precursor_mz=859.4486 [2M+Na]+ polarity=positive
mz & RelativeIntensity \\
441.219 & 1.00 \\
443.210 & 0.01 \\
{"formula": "C23H34N2O3S", "precursor_ion": "C46H68N4NaO6S2+", "instrument": "Bruker timsTOF Pro 2", "collision_energy": "60 eV", "ccs": "294.1"}
